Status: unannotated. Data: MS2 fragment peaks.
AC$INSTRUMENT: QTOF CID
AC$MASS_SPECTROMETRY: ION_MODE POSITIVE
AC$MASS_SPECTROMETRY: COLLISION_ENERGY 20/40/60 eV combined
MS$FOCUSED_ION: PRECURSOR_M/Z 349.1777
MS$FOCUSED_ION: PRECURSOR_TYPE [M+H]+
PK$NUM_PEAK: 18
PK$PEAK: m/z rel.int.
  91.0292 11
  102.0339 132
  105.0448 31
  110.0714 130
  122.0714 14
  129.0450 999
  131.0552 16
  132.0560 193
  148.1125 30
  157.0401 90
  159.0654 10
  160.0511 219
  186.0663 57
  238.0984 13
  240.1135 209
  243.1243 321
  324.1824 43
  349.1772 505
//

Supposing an [M+H]+ ion, M works out to 349.1777 - 1.0073 = 348.1704 Da.
Formula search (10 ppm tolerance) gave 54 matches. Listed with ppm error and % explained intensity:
C19H20N6O +1.6 ppm, 97%
C16H21FN6O2 -1.7 ppm, 97%
C17H25N4O2P -3.1 ppm, 97%
C18H25ClN4O -3.6 ppm, 88%
Tied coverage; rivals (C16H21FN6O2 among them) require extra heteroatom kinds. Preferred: C19H20N6O, +1.6 ppm, RDBE 13.
Breaking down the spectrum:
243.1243 C13H15N4O+, loss of C6H6N2
240.1135 C14H14N3O+, loss of C5H7N3
186.0663 C10H8N3O+, loss of C9H13N3
157.0401 C9H5N2O+, loss of C10H16N4
132.0560 C7H6N3+, loss of C12H15N3O
129.0450 C8H5N2+, loss of C11H16N4O
110.0714 C5H8N3+, loss of C14H13N3O
Fragments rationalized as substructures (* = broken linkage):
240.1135 *C1CCN(C(=O)c2cnc3ccccc3n2)CC1
157.0401 *C(=O)c1cnc2ccccc2n1
129.0450 *c1cnc2ccccc2n1
110.0714 *N(C)c1cccnn1
Formula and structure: C19H20N6O; CN(c1cccnn1)C1CCN(C(=O)c2cnc3ccccc3n2)CC1
